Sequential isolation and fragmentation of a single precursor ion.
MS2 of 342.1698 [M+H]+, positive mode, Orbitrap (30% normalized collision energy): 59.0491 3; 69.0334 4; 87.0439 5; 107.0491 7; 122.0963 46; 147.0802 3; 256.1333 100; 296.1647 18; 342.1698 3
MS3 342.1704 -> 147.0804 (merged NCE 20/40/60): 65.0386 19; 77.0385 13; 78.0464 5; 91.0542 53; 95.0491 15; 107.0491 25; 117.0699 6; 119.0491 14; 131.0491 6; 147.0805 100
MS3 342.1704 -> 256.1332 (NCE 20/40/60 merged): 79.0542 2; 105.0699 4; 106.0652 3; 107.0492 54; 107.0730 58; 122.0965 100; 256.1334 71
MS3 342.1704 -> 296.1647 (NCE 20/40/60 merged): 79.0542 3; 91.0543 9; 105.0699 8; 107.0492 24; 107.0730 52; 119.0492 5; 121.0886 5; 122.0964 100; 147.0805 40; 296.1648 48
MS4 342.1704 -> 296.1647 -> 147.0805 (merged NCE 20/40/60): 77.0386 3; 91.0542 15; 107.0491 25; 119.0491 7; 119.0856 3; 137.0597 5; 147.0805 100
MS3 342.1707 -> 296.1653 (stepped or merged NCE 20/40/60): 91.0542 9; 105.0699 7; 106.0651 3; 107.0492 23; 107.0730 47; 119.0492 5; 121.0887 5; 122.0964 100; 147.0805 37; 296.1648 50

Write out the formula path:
C20H24NO4+ -(C10H13NO3)-> C10H11O+
C20H24NO4+ -(C4H6O2)-> C16H18NO2+
C20H24NO4+ -(CH2O2)-> C19H22NO2+ -(C9H11NO)-> C10H11O+
{"formula": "C20H23NO4", "class": "Benzene and substituted derivatives / Phenoxyacetic acid derivatives", "name": "Efaproxiral", "smiles": "Cc1cc(C)cc(NC(=O)Cc2ccc(OC(C)(C)C(=O)O)cc2)c1"}
